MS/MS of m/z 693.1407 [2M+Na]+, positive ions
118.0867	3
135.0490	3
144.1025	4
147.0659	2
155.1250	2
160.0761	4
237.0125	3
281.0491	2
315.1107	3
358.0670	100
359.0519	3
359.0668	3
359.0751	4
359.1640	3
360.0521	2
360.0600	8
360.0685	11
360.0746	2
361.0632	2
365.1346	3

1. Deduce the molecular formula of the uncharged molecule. C15H17N3O2S2
2. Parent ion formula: C30H34N6NaO4S4+
3. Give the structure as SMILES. CC(C)C1C(=O)NCCN1C(=O)c1csc(-c2cccs2)n1
4. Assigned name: 3-(propan-2-yl)-4-[2-(thiophen-2-yl)-1,3-thiazole-4-carbonyl]piperazin-2-one
5. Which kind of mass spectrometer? Bruker timsTOF Pro 2
6. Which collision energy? 60 eV
7. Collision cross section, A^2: 248.6
